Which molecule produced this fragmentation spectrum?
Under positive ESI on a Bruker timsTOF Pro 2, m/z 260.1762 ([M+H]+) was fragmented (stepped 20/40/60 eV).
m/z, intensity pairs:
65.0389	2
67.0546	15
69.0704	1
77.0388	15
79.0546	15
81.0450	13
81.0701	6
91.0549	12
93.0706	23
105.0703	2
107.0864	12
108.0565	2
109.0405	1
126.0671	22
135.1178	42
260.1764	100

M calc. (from [M+H]+): 260.1762 - 1.0073 = 259.1689 Da
Exam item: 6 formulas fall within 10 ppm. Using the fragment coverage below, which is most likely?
C15H21N3O +1.8 ppm, 100%
C12H22FN3O2 -2.6 ppm, 82%
C8H18FN9 +7.7 ppm, 87%
Fragment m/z 126.0671 (C5H8N3O+) is derivable from C15H21N3O only; C8H18FN9 lacks the atoms for it.
Fragments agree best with C15H21N3O, which has 7 rings plus double bonds and a +1.8 ppm error.
Annotated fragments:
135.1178 C10H15+, loss of C5H7N3O
126.0671 C5H8N3O+, loss of C10H14
93.0706 C7H9+, loss of C8H13N3O
81.0450 C4H5N2+, loss of C11H17NO
79.0546 C6H7+, loss of C9H15N3O
77.0388 C6H5+, loss of C9H17N3O
67.0546 C5H7+, loss of C10H15N3O
Which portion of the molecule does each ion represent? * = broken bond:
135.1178 *C1CC2CC1C1CCCC21
126.0671 *NC(=O)Cn1cccn1
81.0450 *Cn1cccn1
67.0546 *C1CCCC1*
We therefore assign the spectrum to O=C(Cn1cccn1)NC1CC2CC1C1CCCC21, a compound of formula C15H21N3O.
